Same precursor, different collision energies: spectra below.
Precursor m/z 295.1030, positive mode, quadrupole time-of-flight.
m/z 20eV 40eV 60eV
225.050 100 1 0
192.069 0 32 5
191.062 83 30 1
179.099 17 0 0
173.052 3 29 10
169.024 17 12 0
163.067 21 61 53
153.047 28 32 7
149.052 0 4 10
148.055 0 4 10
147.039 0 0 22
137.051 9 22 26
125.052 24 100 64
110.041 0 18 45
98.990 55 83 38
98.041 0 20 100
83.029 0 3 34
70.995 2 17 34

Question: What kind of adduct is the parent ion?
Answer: [M+H]+
Question: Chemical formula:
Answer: C13H15FN4OS
Question: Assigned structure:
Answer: Cc1nnsc1C(=O)Nc1ccc(F)cc1NC(C)C
